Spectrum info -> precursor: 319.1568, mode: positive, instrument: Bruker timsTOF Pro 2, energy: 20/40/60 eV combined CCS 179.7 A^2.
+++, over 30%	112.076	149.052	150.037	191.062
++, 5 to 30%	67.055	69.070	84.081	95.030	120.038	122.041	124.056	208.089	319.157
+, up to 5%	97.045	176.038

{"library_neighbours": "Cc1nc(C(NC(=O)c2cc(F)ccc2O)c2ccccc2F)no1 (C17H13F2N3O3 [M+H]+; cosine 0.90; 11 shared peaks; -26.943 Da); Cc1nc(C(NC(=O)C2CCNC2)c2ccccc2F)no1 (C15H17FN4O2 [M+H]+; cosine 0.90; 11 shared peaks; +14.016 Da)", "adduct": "[M+H]+", "formula": "C16H19FN4O2", "fragments": "191.062 C10H8FN2O+, 150.037 C8H5FNO+, 149.052 C8H6FN2+", "smiles": "Cc1nc(C(NC(=O)C2CCC(N)C2)c2ccccc2F)no1"}
